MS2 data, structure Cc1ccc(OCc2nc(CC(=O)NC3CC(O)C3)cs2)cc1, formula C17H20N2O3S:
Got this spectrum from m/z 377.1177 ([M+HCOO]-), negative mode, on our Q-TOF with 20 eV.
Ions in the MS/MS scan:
377.1217  8
331.1132  73 = C17H19N2O3S-
315.1278  7
261.0707  100 = C13H13N2O2S-
